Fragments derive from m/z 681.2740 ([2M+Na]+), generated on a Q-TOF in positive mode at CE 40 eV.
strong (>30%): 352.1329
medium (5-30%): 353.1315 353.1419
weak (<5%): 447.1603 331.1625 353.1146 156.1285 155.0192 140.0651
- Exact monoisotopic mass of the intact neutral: 329.1427
- So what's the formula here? C19H20FNO3
- Putative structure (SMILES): COc1ccc(CC(=O)N2CCCc3ccc(F)cc32)c(OC)c1
